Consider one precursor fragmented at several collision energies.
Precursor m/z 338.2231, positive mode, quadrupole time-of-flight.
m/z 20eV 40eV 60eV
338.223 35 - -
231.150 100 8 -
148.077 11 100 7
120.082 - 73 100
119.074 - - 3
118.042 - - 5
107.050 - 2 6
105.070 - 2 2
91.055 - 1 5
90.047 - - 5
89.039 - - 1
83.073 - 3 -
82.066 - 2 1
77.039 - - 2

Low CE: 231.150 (C14H19N2O+) most intense. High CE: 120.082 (C8H10N+) most intense.
What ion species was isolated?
[M+H]+
Which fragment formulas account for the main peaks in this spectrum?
231.150 C14H19N2O+, 148.077 C9H10NO+, 120.082 C8H10N+
Which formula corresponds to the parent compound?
C21H27N3O
Predicted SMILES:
CNC(=O)c1ccc(CN2CCC(Nc3cccc(C)c3)CC2)cc1
